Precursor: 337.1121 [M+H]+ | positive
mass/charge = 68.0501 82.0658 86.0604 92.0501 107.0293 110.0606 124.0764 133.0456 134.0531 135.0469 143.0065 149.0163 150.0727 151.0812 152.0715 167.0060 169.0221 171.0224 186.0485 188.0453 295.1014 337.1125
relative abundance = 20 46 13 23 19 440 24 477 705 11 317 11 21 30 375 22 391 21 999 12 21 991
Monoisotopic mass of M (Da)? 336.1041. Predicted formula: C17H18ClFN2O2. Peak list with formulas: 186.0485 C9H10ClFN+; 134.0531 C9H7F+; 133.0456 C9H6F+. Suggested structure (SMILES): Cc1noc(C)c1CCC(=O)NC1CC1c1ccc(Cl)c(F)c1. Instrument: Bruker timsTOF Pro 2. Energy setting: stepped 20/40/60 eV. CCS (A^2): 184.1.
